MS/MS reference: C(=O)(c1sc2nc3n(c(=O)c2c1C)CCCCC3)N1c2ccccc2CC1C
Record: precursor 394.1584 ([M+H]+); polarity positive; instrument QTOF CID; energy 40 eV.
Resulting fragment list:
132.081 5
160.076 6
165.996 6
233.074 17
235.089 4
261.070 62
263.071 6
394.159 100
Collision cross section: 198.6
